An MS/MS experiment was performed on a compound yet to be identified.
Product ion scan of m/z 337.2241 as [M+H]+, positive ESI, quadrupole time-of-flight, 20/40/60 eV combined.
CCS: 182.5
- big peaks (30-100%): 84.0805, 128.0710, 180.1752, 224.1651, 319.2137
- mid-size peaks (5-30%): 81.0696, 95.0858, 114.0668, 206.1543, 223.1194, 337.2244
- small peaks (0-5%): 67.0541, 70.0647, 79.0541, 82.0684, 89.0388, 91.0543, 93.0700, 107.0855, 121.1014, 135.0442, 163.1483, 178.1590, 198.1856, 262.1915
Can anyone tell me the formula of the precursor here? C17H29N4O3+
Annotate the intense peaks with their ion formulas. 319.2137 C17H27N4O2+; 224.1651 C13H22NO2+; 223.1194 C10H15N4O2+; 180.1752 C12H22N+; 84.0805 C5H10N+
What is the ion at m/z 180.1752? C12H22N+
Which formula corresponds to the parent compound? C17H28N4O3
Elucidated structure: Cc1nonc1CNC(=O)N1CCCCC1C1CC(C)CCC1O
